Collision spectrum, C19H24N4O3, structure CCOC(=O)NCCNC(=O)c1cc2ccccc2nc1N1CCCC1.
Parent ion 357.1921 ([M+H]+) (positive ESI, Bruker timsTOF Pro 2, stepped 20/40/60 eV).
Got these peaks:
mz,intensity,formula
128.0505,14,C9H6N+
130.0660,2,C9H8N+
156.0452,3,C10H6NO+
167.0733,3,C12H9N+
169.0766,2,C11H9N2+
178.0657,3,C13H8N+
180.0816,12,C13H10N+
181.0782,6,C12H9N2+
182.0845,4,C12H10N2+
183.0567,3,C11H7N2O+
184.0633,3,C11H8N2O+
197.0717,9,C12H9N2O+
197.1083,2,C13H13N2+
205.0765,3,C14H9N2+
206.0848,14,C14H10N2+
207.0923,41,C14H11N2+
210.0792,3,C13H10N2O+
225.1028,100,C14H13N2O+
357.1928,66,C19H25N4O3+
